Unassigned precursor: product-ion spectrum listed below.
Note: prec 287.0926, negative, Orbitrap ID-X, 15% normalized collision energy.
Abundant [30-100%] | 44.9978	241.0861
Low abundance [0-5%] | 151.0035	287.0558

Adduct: [M+HCOO]-
Precursor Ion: C16H15O5-
Fragments: 241.0861 C15H13O3-
Neutral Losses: CH2O2 (formic acid from the adduct) to 241.0861
Formula: C15H14O3
Rdbe: 9
Class: Stilbenes
Np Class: Shikimates and Phenylpropanoids / Stilbenoids / Monomeric stilbenes
Groups: phenol; methoxy; benzene ring
Name: Thunalbene
Smiles: COc1cc(O)cc(C=Cc2cccc(O)c2)c1
Main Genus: Pholidota
